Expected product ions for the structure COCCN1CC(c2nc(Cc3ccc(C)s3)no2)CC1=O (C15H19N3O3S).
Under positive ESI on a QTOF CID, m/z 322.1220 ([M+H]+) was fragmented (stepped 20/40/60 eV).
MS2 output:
82.066 0.09; 110.061 0.45; 111.027 1.00; 153.049 0.11; 180.077 0.59; 235.054 0.07;
290.097 0.43; 322.123 0.16
Collision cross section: 170.3
